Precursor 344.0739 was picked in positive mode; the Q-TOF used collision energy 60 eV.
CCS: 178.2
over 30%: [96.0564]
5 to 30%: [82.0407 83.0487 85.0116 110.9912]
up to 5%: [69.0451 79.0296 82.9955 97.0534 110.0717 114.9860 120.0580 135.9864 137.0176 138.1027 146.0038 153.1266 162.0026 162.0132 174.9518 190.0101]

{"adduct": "[M+H]+", "formula": "C13H17N3O4S2", "smiles": "n1c(NS(=O)(=O)c2cc(C(=O)O)cs2)ccn1CCC(C)C"}
